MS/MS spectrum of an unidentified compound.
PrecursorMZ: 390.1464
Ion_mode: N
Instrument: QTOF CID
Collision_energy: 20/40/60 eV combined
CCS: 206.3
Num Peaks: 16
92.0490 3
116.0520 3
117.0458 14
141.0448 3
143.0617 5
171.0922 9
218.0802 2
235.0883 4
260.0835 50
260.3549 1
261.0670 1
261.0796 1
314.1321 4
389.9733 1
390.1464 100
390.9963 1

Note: [M-H]- assumed; M = 390.1464 + 1.0073 = 391.1537 Da.
formula_candidates=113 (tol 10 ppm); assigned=C22H21N3O4; error=+1.2 ppm; rdbe=14
Going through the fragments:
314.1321 C20H16N3O-, loss of C2H4O3
260.0835 C16H10N3O-, loss of C6H10O3
235.0883 C15H11N2O-, loss of C7H9NO3
143.0617 C9H7N2-, loss of C13H13NO4
141.0448 C9H5N2-, loss of C13H15NO4
Assigned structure COc1ccccc1-c1nn(-c2ccccc2)cc1C(=O)N1CCC(C(=O)O)C1; molecular formula C22H21N3O4.
